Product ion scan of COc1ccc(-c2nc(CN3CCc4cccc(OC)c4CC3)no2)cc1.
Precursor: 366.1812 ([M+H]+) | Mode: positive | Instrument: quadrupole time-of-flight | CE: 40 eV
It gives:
strong (>30%): 190.123
medium (5-30%): 161.096 175.100 135.045
weak (<5%): 146.073 91.055 160.076 147.078 158.073
Collision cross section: 191.5
